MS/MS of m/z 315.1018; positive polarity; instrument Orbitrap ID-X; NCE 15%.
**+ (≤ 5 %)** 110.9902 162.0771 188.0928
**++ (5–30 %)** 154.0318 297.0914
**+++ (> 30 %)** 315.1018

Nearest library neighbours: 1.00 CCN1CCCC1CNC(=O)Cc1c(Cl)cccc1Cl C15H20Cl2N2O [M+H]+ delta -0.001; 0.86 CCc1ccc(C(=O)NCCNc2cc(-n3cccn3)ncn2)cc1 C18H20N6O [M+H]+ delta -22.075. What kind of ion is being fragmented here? [M+H]+. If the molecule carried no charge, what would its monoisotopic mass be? 314.0950. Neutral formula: C14H14N6OS. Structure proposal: O=C(NCCNc1ccc(-n2cccn2)nn1)c1cccs1.
